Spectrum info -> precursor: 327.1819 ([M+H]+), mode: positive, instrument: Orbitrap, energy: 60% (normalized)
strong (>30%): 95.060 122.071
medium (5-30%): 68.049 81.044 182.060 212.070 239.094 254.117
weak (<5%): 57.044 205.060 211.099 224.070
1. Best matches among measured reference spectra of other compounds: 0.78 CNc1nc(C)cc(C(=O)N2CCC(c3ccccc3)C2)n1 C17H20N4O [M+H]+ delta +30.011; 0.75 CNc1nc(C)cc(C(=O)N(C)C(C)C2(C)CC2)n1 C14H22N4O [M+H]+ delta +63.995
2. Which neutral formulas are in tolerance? C18H22N4O2 (+1.1 ppm), C12H28Cl2N6 (-1.9 ppm), C15H23FN4O3 (-2.4 ppm), C17H27ClN2O2 (-4.5 ppm); 15 CHNOPSFCl formulas within 5 ppm
3. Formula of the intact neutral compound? C18H22N4O2
4. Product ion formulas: 211.099 C12H11N4+, 122.071 C6H8N3+, 95.060 C5H7N2+, 68.049 C4H6N+
5. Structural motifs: amide, methoxy, benzene ring, pyrimidine
6. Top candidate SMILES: c1(C(=O)N2CCCCc3c(OC)cccc32)cc(C)nc(NC)n1
